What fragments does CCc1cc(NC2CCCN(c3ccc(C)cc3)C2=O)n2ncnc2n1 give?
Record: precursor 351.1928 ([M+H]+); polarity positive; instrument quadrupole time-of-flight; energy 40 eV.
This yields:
abundant, 30-100%: m/z 160.112
less abundant, 5-30%: m/z 149.083 164.094 188.108 216.125 351.194
low abundance, 0-5%: m/z 118.065 120.081 123.067
